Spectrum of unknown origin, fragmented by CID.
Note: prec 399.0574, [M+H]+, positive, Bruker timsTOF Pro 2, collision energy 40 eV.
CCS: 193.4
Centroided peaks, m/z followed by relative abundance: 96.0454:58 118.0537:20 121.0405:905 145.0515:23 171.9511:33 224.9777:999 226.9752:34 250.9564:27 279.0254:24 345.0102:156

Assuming [M+H]+, what neutral mass results? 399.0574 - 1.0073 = 398.0501 Da.
Elemental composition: C17H15BrN6O, +2.6 ppm, RDBE 13.
Peak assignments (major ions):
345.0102 C13H10BrN6O+, loss of C4H6
224.9777 C7H6BrN4+, loss of C10H10N2O
121.0405 C6H5N2O+, loss of C11H11BrN4
96.0454 C5H6NO+, loss of C12H10BrN5
Substructure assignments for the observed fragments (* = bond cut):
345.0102 *N(C(=O)c1ccc(-n2cc(Br)cn2)nn1)c1cccnc1
224.9777 *c1ccc(-n2cc(Br)cn2)nn1
121.0405 *C(=O)N(*)c1cccnc1
96.0454 *C(=O)N(*)CC1CC1
Match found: C17H15BrN6O / O=C(c1ccc(-n2cc(Br)cn2)nn1)N(CC1CC1)c1cccnc1
